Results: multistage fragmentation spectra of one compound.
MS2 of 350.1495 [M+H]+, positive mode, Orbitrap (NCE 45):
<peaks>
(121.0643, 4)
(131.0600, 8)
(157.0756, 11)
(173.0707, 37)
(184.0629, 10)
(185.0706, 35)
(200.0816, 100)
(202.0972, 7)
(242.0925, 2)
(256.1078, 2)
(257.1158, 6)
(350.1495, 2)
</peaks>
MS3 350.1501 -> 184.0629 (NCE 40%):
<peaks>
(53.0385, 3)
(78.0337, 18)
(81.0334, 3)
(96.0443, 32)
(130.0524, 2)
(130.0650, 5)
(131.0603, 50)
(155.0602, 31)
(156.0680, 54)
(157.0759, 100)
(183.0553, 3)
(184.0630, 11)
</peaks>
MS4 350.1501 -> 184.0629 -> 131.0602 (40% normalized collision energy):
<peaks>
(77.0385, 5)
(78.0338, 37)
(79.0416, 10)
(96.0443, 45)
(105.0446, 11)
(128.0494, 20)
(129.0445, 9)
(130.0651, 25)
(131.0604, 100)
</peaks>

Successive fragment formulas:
C20H20N3O3+ -(C9H12NO2)-> C11H8N2O+ -(C3HO)-> C8H7N2+
1. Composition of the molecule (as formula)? C20H19N3O3
2. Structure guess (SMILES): CC(Oc1ccccc1)C(=O)N1CCc2nc3ccccn3c(=O)c2C1
